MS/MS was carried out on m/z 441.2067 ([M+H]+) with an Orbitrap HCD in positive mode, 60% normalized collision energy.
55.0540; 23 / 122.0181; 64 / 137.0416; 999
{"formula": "C22H28N6O2S", "smiles": "CSc1ccc(CNC(=O)Cn2nc3c(N4CC(C)CC(C)C4)nccn3c2=O)cc1"}
